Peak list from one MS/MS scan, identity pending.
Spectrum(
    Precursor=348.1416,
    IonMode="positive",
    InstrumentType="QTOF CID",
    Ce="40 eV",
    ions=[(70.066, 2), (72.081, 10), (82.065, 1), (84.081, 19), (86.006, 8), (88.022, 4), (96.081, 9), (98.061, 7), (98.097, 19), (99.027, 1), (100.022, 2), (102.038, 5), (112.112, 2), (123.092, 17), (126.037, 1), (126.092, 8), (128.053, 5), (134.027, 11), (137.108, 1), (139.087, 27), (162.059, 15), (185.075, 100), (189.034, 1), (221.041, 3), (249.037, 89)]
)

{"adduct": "[M+H]+", "formula": "C14H25N3O3S2", "smiles": "CC1CCCN(S(=O)(=O)N2CSCC2C(=O)N2CCCC2)C1"}
